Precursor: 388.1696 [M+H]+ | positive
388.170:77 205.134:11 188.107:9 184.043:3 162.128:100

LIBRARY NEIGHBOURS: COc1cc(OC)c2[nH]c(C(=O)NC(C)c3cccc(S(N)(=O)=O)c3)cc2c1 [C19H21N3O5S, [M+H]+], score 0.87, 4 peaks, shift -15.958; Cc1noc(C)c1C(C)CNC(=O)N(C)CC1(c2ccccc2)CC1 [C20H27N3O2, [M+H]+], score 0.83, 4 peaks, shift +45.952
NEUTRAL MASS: 387.1617
FORMULA: C20H25N3O3S
FRAGMENTS: 205.134 C12H17N2O+; 188.107 C12H14NO+; 162.128 C11H16N+
SMILES: CC(NC(=O)N1CCC(c2ccccc2)CC1)c1cccc(S(N)(=O)=O)c1
INSTRUMENT: Bruker timsTOF Pro 2
COLLISION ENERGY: 20 eV
CCS: 197.0
